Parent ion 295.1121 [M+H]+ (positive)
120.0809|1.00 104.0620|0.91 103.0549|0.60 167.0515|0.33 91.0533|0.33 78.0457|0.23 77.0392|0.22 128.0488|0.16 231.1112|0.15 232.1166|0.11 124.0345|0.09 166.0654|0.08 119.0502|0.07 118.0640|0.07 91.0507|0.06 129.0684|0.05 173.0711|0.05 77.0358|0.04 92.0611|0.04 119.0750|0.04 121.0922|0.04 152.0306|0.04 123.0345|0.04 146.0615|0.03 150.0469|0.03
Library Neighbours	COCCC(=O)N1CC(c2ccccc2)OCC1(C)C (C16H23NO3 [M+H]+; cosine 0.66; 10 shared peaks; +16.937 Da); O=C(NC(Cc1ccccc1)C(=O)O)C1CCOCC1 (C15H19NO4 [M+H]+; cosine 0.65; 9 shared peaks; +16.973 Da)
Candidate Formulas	C12H12F2N6O (+2.6 ppm), C13H23ClO3S (-2.8 ppm), C14H18N2O3S (+3.4 ppm), C13H20ClFO4 (+4.8 ppm), C16H16F2O3 (-6.6 ppm); 38 CHNOPSFCl formulas within 10 ppm
Formula	C14H18N2O3S
Fragments	167.0515 C9H11OS+; 120.0809 C8H10N+; 104.0620 C8H8+; 103.0549 C8H7+; 91.0533 C7H7+
Smiles	CS(=O)CC(NC(=O)C(=O)NC1CC1)c1ccccc1
Instrument	Bruker timsTOF Pro 2
Collision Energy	20/40/60 eV combined
Ccs	170.7
